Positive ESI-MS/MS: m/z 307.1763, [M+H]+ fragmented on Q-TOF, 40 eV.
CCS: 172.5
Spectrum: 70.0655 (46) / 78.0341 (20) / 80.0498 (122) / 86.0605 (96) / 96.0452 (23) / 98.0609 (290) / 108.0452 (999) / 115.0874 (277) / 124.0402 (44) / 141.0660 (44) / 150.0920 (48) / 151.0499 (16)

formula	C15H22N4O3
groups	amide; urea; pyridine; pyrrolidine
smiles	CC(C)Oc1ncccc1CNC(=O)N1CCC(C(N)=O)C1
